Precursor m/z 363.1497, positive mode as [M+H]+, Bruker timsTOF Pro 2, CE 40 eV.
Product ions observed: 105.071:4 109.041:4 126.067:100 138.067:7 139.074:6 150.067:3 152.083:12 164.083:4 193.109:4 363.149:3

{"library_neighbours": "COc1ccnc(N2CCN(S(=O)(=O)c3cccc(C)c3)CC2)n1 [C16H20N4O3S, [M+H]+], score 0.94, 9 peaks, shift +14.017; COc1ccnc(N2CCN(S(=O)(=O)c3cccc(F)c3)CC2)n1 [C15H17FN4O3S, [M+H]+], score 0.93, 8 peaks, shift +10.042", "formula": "C17H22N4O3S", "precursor_ion": "C17H23N4O3S+", "smiles": "COc1ccnc(N2CCN(S(=O)(=O)c3cc(C)ccc3C)CC2)n1", "name": "2-[4-(2,5-dimethylbenzenesulfonyl)piperazin-1-yl]-4-methoxypyrimidine"}
